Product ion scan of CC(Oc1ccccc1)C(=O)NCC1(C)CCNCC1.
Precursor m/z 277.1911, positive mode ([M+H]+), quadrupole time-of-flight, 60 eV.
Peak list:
[77.0395,100] C6H5+, [81.0578,6] C5H7N+, [82.0659,8] C5H8N+, [84.0824,17] C5H10N+, [91.0551,21] C7H7+, [93.0705,16] C7H9+, [96.0819,36] C6H10N+, [98.0973,8] C6H12N+, [103.0552,14] C8H7+, [110.0970,8] C7H12N+, [112.1131,60] C7H14N+, [121.0658,17] C8H9O+
Collision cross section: 169.2
